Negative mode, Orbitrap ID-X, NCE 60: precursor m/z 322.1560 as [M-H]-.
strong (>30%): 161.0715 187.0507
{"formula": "C19H21N3O2", "fragments": "187.0507 C10H7N2O2-; 161.0715 C9H9N2O-", "smiles": "CNCCc1ccccc1C(=O)Nc1ccc2c(c1)CCC(=O)N2"}
